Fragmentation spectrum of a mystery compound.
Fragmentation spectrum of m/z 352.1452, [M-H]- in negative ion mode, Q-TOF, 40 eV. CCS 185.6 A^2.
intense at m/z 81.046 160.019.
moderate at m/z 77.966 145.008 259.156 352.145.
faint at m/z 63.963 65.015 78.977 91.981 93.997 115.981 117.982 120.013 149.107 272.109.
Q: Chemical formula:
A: C15H23N5O3S
Q: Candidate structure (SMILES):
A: Cc1nn(C)c(C)c1C1OCCC1CNS(=O)(=O)c1cnn(C)c1
Q: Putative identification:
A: 1-methyl-N-{[(2S,3R)-2-(1,3,5-trimethyl-1H-pyrazol-4-yl)oxolan-3-yl]methyl}-1H-pyrazole-4-sulfonamide
